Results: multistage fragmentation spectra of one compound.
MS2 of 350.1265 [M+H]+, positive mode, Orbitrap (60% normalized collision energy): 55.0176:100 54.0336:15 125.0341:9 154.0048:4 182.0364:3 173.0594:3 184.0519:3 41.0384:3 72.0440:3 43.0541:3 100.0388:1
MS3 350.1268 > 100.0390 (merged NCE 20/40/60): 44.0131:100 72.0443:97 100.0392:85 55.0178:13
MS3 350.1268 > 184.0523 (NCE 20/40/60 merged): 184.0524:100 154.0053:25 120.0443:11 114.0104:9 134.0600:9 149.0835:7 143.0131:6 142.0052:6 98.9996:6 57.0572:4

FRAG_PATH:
C17H21ClN3O3+ -(C13H15ClN2O)-> C4H6NO2+
C17H21ClN3O3+ -(C8H10N2O2)-> C9H11ClNO+
1. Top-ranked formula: C17H20ClN3O3
2. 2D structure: c1(CCC(=O)N2CC(C)Oc3c(Cl)cccc32)nc(C(C)C)no1
